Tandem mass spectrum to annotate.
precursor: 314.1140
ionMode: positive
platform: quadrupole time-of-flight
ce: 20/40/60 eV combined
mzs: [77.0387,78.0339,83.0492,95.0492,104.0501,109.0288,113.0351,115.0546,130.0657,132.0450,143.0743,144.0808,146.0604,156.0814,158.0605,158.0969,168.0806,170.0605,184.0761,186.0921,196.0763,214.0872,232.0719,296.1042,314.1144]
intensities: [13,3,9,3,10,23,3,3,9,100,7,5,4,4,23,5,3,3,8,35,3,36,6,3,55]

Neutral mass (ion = [M+H]+): 314.1140 - 1.0073 = 313.1067 Da.
There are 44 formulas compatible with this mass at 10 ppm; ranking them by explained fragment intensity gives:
C16H15N3O4 +1.5 ppm, 100%
C9H12FN9O3 +6.4 ppm, 100%
C10H16N7O3P +4.8 ppm, 99%
C11H16ClN7O2 +4.2 ppm, 98%
Candidate C16H15N3O4 preferred (+1.5 ppm, RDBE 11); candidates such as C9H12FN9O3 achieve the same coverage only with more heteroatom kinds.
The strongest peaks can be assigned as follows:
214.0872 C13H12NO2+, loss of C3H4N2O2
186.0921 C12H12NO+, loss of C4H4N2O3
158.0605 C10H8NO+, loss of C6H8N2O3
132.0450 C8H6NO+, loss of C8H10N2O3
109.0288 C6H5O2+, loss of C10H11N3O2
Structure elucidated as Cc1ccoc1C(=O)Nc1cccc(CN2C(=O)CNC2=O)c1; its formula is C16H15N3O4.
